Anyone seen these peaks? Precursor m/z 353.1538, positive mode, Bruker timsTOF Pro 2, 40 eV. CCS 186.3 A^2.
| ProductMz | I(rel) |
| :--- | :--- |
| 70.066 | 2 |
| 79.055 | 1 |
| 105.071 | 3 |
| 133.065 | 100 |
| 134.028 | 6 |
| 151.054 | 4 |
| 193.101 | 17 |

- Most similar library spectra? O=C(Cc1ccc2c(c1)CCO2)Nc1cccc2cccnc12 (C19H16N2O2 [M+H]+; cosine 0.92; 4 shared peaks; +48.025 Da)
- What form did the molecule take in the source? [M+H]+
- Formula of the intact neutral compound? C17H24N2O4S
- Peaks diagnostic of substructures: 70.066 = pyrrolinium (proline/pyrrolidine immonium)
- Identify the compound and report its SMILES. c12ccc(CC(=O)N3CCC(S(=O)(=O)NC(C)C)C3)cc1CCO2
